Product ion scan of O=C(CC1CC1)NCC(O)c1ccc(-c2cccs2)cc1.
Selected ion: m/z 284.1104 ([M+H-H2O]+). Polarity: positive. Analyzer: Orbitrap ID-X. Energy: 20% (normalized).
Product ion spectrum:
low abundance (<5%): 185.0416 242.0996
less abundant (5-30%): 55.0540 200.0525 228.0477 284.1104
abundant (>30%): 202.0682
